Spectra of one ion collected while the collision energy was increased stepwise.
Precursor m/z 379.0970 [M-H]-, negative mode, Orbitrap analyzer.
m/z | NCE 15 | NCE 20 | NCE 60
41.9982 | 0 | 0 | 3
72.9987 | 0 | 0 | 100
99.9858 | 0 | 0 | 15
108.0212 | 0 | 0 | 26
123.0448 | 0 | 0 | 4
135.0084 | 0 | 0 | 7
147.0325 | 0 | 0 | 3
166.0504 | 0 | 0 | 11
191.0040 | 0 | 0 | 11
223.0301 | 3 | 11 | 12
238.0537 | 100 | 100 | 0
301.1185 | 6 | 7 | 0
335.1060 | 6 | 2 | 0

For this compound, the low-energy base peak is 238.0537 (C11H12NO3S-) and the high-energy base peak is 72.9987 (C2H3NS-).
Formula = C17H20N2O6S
Smiles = COc1cccc(OC)c1C(=O)NC1C(=O)N2C1SC(C)(C)C2C(=O)O
Name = methicillin
Reported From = Tanacetum argenteum
